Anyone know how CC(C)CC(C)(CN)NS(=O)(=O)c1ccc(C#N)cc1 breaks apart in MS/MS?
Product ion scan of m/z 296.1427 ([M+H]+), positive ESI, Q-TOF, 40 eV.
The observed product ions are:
69.0705 6
72.0812 4 C4H10N+
97.1017 100 C7H13+
102.0340 4 C7H4N+
114.1283 63 C7H16N+
